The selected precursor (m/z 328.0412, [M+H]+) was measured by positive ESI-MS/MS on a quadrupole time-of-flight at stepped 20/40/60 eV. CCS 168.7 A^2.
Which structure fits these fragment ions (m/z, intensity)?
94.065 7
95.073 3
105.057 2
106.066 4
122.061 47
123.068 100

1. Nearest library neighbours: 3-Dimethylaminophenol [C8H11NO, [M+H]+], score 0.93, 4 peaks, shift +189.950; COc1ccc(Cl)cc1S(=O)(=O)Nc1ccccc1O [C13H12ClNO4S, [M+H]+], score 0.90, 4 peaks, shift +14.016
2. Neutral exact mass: 327.0332
3. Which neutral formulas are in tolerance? C14H14ClNO4S (+2.2 ppm), C13H14NO5PS (+2.7 ppm), C9H15Cl2N5O2S (+4.8 ppm), C9H14NO10P (-4.9 ppm); 90 CHNOPSFCl formulas within 10 ppm
4. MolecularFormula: C14H14ClNO4S
5. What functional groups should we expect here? phenol, methoxy, aniline nitrogen, sulfonamide, benzene ring, aryl chloride
6. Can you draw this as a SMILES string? COc1ccc(S(=O)(=O)Nc2ccc(C)c(O)c2)cc1Cl
